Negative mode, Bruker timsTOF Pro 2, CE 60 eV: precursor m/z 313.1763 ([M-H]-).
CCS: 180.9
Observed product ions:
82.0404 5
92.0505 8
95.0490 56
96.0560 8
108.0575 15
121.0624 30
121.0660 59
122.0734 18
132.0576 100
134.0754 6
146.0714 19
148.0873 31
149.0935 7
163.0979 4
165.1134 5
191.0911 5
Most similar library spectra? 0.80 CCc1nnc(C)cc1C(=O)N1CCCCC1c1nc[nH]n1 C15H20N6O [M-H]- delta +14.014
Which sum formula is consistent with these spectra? C16H22N6O
Major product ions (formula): 148.0873 C8H10N3-; 146.0714 C8H8N3-; 132.0576 C7H6N3-; 122.0734 C6H8N3-; 121.0624 C6H7N3-; 108.0575 C5H6N3-; 95.0490 C6H7O-; 92.0505 C6H6N-
SMILES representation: Cc1nc(C2CCCCN2C(=O)c2nc(C)c(C)nc2C)n[nH]1
Which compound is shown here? 2,3,5-trimethyl-6-[2-(5-methyl-1H-1,2,4-triazol-3-yl)piperidine-1-carbonyl]pyrazine
